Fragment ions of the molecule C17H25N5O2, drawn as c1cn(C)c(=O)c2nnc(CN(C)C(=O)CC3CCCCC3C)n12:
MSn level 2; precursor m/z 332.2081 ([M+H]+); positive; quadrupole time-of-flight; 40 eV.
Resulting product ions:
69.070 | 0.073 C5H9+
79.055 | 0.022 C6H7+
93.070 | 0.066 C7H9+
95.086 | 0.353 C7H11+
96.056 | 0.048
97.101 | 0.155 C7H13+
98.071 | 0.023
111.117 | 0.234 C8H15+
121.102 | 0.119 C9H13+
124.051 | 0.024
126.066 | 0.634
139.112 | 0.094 C9H15O+
151.062 | 1.000 C6H7N4O+
194.104 | 0.036 C8H12N5O+
289.167 | 0.039 C15H21N4O2+
332.209 | 0.530 C17H26N5O2+
Collision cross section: 183.8
